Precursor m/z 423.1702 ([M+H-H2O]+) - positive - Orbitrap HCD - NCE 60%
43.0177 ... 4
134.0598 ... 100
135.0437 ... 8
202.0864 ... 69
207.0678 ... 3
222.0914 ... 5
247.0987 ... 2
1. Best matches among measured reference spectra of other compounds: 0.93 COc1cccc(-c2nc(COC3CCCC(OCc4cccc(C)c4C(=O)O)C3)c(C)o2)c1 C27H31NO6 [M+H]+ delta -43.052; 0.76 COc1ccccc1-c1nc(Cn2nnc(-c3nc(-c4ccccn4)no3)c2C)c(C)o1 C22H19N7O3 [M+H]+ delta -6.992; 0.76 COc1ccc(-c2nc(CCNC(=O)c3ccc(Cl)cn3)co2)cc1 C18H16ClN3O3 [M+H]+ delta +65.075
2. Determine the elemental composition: C27H24N2O4
3. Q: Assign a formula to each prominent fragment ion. 202.0864 C12H12NO2+; 135.0437 C8H7O2+; 134.0598 C8H8NO+
4. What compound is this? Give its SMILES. COc1ccc(-c2nc(CN3C(=O)C(O)(c4ccc(C)cc4)c4ccccc43)c(C)o2)cc1
